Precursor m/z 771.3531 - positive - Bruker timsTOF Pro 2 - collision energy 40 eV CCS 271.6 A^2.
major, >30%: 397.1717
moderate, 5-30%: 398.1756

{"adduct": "[2M+Na]+", "formula": "C18H25F3N2O3"}
